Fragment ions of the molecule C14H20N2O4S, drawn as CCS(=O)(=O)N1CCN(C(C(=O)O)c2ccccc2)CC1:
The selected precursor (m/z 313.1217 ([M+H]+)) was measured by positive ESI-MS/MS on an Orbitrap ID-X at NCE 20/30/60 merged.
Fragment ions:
+++ [>30%]: 79.0539 [C6H7+]	107.0489 [C7H7O+]	135.0439 [C8H7O2+]	179.0848 [C6H15N2O2S+]	267.1161 [C13H19N2O2S+]	313.1216 [C14H21N2O4S+]. ++ [5-30%]: 85.0757 [C4H9N2+]	86.0836 [C4H10N2+]	91.0539 [C7H7+]	95.0489. + [<5%]: 83.0602 [C4H7N2+]	175.1230 [C11H15N2+].
